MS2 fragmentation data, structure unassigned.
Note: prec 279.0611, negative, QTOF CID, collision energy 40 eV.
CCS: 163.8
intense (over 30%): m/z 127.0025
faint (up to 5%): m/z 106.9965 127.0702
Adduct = [M-H]-
Neutral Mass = 280.0682
Precursor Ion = C13H12FN2O2S-
Fragments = 127.0025 C6H4FS-
Formula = C13H13FN2O2S
Rdbe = 8
Groups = amide; thioether; benzene ring; aryl fluoride
Smiles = Cc1cc(NC(=O)C(C)Sc2ccccc2F)on1
